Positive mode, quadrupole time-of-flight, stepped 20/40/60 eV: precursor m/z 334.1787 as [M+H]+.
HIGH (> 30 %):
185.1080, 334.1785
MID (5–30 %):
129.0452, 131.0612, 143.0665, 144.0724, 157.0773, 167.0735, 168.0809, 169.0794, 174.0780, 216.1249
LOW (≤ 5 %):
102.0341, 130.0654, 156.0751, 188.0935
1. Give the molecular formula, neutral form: C18H19N7
2. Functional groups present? aniline nitrogen, nitrile, benzene ring, piperidine, pyrazole, pyrimidine
3. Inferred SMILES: Cn1ncc2c(NC3CCCN(c4ccccc4C#N)C3)ncnc21
4. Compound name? 2-[3-({1-methyl-1H-pyrazolo[3,4-d]pyrimidin-4-yl}amino)piperidin-1-yl]benzonitrile
